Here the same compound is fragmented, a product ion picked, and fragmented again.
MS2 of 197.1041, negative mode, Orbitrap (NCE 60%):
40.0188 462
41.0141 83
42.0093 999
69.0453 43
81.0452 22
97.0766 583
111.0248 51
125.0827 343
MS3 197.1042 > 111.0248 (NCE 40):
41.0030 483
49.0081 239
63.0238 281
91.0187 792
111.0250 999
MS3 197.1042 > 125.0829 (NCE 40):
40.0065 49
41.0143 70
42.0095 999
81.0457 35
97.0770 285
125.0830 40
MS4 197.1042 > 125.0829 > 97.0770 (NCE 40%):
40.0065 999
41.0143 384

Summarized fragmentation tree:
C8H13N4O2- -(C3H4O2)-> C5H9N4- -(N2)-> C5H9N2-
Precursor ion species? [M-H]-
What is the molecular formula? C8H14N4O2
Name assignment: 2-(5-tert-butyl-1H-1,2,3,4-tetrazol-1-yl)propanoic acid
Give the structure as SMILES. CC(C(=O)O)n1nnnc1C(C)(C)C
